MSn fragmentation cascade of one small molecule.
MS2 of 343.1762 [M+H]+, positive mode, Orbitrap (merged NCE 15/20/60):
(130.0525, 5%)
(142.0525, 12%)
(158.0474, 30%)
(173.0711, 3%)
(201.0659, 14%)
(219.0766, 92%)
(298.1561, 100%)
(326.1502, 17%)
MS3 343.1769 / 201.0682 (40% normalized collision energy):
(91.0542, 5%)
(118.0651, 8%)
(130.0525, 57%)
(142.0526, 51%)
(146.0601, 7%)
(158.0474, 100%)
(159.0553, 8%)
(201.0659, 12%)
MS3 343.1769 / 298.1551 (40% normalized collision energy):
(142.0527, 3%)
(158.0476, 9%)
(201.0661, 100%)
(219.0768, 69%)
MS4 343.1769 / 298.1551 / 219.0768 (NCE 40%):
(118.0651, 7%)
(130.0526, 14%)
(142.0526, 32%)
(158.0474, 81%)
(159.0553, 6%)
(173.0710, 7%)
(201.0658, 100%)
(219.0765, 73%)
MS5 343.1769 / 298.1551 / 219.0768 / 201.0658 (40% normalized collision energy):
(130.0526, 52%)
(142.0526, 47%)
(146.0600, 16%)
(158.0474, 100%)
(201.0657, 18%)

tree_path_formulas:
C18H23N4O3+, minus CH3NO gives C17H20N3O2+
Question: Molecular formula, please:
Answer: C18H22N4O3
Question: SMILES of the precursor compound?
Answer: COc1ccc(-n2ccc(C(=O)NC3(C(N)=O)CCCCC3)n2)cc1
